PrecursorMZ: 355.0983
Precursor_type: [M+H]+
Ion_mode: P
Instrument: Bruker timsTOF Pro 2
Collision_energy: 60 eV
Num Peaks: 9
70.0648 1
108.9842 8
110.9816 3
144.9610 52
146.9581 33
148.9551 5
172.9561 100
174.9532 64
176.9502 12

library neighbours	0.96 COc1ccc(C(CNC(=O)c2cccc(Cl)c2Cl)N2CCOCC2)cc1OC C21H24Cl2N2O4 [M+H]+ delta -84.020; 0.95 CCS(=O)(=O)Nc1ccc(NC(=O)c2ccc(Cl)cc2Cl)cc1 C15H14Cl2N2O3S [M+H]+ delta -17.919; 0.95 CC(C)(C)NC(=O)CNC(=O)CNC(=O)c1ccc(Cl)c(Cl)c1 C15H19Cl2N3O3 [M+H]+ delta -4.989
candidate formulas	C17H20Cl2N2O2 (+2.4 ppm), C11H20FN4O4PS (-4.7 ppm), C15H24ClFO2S2 (+5.6 ppm), C15H13F3N4O3 (-8.3 ppm); 124 CHNOPSFCl formulas within 10 ppm
formula	C17H20Cl2N2O2
name	N-cyclopentyl-1-(2,5-dichlorobenzoyl)pyrrolidine-2-carboxamide
smiles	O=C(NC1CCCC1)C1CCCN1C(=O)c1cc(Cl)ccc1Cl
